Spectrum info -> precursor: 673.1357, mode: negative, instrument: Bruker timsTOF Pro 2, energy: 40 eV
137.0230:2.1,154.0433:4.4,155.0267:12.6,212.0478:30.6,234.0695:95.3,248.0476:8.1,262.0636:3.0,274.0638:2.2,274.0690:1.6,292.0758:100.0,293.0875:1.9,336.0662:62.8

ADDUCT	[2M-H]-
FORMULA	C16H16ClNO5
FRAGMENTS	234.0695 C13H13ClNO-; 212.0478 C10H11ClNO2-; 155.0267 C8H8ClO-
SMILES	Cc1cc(OCC(=O)NCc2ccc(C(=O)O)o2)cc(C)c1Cl
NAME	5-{[2-(4-chloro-3,5-dimethylphenoxy)acetamido]methyl}furan-2-carboxylic acid
